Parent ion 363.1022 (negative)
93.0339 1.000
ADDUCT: [M+HCOO]-
NEUTRAL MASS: 318.1038
FORMULA: C16H18N2O3S
FRAGMENTS: 93.0339 C6H5O-
GROUPS: amide; benzene ring; thiophene
SMILES: CCC(COc1ccccc1)NC(=O)c1cc(C(N)=O)cs1
INSTRUMENT: Bruker timsTOF Pro 2
COLLISION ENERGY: 60 eV
CCS: 187.2
